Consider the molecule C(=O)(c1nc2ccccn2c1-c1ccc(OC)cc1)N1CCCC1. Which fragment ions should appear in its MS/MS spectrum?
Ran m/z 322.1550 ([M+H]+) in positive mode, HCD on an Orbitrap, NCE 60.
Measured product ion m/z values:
n | m/e | I(rel) | label
1 | 119.060 | 0.076 | C7H7N2+
2 | 131.060 | 0.066 | 
3 | 180.068 | 0.335 | C12H8N2+
4 | 192.068 | 0.074 | C13H8N2+
5 | 207.055 | 0.177 | C13H7N2O+
6 | 208.063 | 1.000 | C13H8N2O+
7 | 220.063 | 0.188 | C14H8N2O+
8 | 222.079 | 0.417 | C14H10N2O+
9 | 223.086 | 0.240 | C14H11N2O+
10 | 236.058 | 0.079 | C14H8N2O2+
11 | 251.081 | 0.225 | C15H11N2O2+
